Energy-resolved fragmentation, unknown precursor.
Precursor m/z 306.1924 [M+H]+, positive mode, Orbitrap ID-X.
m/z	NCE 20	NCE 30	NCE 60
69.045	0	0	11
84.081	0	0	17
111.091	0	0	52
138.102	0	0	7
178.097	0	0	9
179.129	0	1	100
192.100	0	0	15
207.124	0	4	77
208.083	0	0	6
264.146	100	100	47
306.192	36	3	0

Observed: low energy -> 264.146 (C12H18N5O2+) base peak; high energy -> 179.129 (C9H15N4+) base peak.
fragments: 264.146 C12H18N5O2+, 192.100 C9H12N4O+, 179.129 C9H15N4+, 84.081 C5H10N+
formula: C15H23N5O2
name: 7-isopropyl-1,3-dimethyl-8-(1-piperidinyl)-3,7-dihydro-1H-purine-2,6-dione
smiles: CC(C)n1c(N2CCCCC2)nc2c1c(=O)n(C)c(=O)n2C
